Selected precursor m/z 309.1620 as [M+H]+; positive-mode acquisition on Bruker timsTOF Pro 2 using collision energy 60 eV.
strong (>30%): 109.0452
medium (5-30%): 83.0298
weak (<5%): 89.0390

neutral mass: 308.1536
formula: C16H21FN2O3
fragments: 109.0452 C7H6F+
diagnostic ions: 109.0452 = fluorobenzyl
groups: carboxylic acid; amide; tertiary amine; benzene ring; pyrrolidine; aryl fluoride
smiles: CN(CCC(=O)O)C(=O)C1CCCN1Cc1ccc(F)cc1
name: 3-(1-{1-[(4-fluorophenyl)methyl]pyrrolidin-2-yl}-N-methylformamido)propanoic acid
